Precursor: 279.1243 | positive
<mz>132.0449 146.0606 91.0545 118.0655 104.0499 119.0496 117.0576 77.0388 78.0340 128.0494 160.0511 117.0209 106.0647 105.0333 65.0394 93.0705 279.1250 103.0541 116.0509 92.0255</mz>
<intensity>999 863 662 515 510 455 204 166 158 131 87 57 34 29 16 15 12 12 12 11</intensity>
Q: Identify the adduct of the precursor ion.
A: [M+H]+
Q: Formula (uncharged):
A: C16H14N4O
Q: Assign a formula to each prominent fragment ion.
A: 146.0606 C9H8NO+; 132.0449 C8H6NO+; 118.0655 C8H8N+; 104.0499 C7H6N+; 91.0545 C7H7+
Q: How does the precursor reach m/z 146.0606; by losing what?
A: C7H7N3
Q: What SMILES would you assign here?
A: Cn1nnc2cc(C(=O)N3Cc4ccccc4C3)ccc21
Q: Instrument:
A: Bruker timsTOF Pro 2
Q: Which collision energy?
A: 40 eV
Q: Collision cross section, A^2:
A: 167.4
